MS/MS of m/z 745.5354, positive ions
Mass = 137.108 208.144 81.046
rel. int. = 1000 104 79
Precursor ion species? [2M+H]+. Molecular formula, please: C20H32N6O. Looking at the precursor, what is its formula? C40H65N12O2+. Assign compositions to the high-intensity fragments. 208.144 C11H18N3O+; 137.108 C8H13N2+; 81.046 C4H5N2+. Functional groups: lactam, secondary amine, pyrazole. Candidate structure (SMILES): Cc1nn(C)c(C)c1C1C(CNCc2cnn(CC(C)C)c2)CC(=O)N1C. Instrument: Bruker timsTOF Pro 2. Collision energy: 60 eV. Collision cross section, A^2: 282.5.
